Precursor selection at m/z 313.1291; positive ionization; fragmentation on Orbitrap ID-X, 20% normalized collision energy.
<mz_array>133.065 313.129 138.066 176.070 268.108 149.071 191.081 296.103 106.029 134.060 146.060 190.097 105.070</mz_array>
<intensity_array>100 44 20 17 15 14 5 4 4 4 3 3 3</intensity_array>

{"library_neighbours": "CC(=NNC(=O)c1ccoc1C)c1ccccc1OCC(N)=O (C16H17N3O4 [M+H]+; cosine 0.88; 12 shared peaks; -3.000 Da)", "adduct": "[M+H]+", "formula": "C16H16N4O3", "smiles": "CC(=NNC(=O)c1cccnc1)c1ccccc1OCC(N)=O"}
